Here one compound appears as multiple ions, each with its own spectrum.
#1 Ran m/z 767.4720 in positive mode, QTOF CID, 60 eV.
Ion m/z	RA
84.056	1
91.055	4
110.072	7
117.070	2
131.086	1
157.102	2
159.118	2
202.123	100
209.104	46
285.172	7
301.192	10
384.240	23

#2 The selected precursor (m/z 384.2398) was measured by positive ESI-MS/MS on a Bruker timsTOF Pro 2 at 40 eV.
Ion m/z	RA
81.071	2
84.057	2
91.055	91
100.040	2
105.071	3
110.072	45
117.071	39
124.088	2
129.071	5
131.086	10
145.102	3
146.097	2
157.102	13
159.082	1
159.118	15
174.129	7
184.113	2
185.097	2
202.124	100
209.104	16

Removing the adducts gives 383.2324 from 767.4720 as [2M+H]+, 383.2325 from 384.2398 as [M+H]+.
1. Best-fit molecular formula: C21H29N5O2
2. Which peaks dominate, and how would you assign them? from the [M+H]+ precursor, 209.104 C9H13N4O2+, 202.124 C13H16NO+, 117.071 C9H9+, 110.072 C5H8N3+, 91.055 C7H7+
3. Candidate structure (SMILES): COC1CC(c2nncn2C)N(C(=O)N2CCC(Cc3ccccc3)CC2)C1
